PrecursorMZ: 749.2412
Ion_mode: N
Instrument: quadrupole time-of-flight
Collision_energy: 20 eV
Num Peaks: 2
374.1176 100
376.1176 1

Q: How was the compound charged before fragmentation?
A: [2M-H]-
Q: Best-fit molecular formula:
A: C18H21N3O4S
Q: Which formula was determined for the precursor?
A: C36H41N6O8S2-
Q: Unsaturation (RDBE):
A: 10
